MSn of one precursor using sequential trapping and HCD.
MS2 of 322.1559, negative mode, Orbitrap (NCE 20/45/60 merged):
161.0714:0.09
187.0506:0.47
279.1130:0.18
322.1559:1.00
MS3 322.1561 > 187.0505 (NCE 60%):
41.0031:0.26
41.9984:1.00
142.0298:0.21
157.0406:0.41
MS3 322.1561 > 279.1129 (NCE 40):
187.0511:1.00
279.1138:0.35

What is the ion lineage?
C19H20N3O2- -(C9H13N)-> C10H7N2O2-
C19H20N3O2- -(C2H5N)-> C17H15N2O2-
- So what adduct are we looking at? [M-H]-
- Write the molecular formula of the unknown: C19H21N3O2
- In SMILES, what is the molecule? CNCCc1ccccc1C(=O)Nc1ccc2c(c1)CCC(=O)N2
